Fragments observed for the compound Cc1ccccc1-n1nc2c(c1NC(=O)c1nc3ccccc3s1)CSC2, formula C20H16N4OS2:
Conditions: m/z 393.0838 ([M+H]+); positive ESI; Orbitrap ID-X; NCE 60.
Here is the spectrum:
[106.0648] 7
[134.0597] 7
[136.0212] 100 C7H6NS+
[145.0756] 27
[182.0836] 7 C12H10N2+
[185.0707] 19
[189.0478] 9
[196.0867] 6 C12H10N3+
[197.0944] 10 C12H11N3+
[198.1023] 6 C12H12N3+
[212.0818] 21 C12H10N3O+
[215.0637] 23 C12H11N2S+
[224.0818] 18 C13H10N3O+
[225.0896] 34 C13H11N3O+
[230.0746] 16 C12H12N3S+
[258.0695] 49 C13H12N3OS+
